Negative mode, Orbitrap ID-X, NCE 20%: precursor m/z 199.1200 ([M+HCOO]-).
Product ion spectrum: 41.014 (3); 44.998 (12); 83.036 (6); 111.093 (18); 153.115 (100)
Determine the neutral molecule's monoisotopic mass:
154.1218
Molecular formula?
C7H14N4
Proposed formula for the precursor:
C8H15N4O2-
Fragment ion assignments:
153.115 C7H13N4-, 111.093 C6H11N2-, 83.036 C2H3N4-
Compound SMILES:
CCC(C)(C)N=C(N)NC#N
Name:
Guancydine
